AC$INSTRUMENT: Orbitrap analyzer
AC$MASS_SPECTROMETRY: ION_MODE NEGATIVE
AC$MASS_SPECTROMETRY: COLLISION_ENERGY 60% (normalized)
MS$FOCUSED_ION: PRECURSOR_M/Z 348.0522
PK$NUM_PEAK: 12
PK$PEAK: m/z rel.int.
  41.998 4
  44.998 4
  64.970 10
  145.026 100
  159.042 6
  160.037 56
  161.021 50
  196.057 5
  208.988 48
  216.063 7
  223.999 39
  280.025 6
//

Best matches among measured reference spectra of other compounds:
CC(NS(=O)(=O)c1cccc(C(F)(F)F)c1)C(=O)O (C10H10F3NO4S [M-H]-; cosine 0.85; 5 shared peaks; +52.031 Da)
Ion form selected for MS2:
[M-H]-
From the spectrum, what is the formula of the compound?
C14H14F3NO4S
Neutral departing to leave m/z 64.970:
C14H12F3NO2
Structure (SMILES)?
CC(O)(CNS(=O)(=O)c1ccc(C(F)(F)F)cc1)c1ccco1
